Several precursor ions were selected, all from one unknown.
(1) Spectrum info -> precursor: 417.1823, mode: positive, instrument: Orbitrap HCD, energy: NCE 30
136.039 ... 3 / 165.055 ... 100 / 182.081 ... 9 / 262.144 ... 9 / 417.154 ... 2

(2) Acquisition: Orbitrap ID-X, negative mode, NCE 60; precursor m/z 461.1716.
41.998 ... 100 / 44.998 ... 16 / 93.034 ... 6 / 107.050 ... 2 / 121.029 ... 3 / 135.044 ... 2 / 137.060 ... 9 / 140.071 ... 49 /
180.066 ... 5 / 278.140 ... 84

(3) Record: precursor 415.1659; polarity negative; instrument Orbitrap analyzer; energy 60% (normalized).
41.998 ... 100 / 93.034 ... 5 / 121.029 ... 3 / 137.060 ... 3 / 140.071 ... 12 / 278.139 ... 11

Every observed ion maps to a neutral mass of 416.1750 from 417.1823 as [M+H]+, 416.1734 from 461.1716 as [M+HCOO]-, 416.1732 from 415.1659 as [M-H]-.
1. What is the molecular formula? C22H25FN2O5
2. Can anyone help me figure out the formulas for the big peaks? from the [M-H]- precursor, 278.139 C15H20NO4-; 140.071 C7H10NO2-; 121.029 C7H5O2-; 93.034 C6H5O-; 41.998 CNO-
3. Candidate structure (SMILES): COc1ccc(C(=O)NC2CCCC(OC(=O)Nc3ccc(F)cc3)C2)c(OC)c1
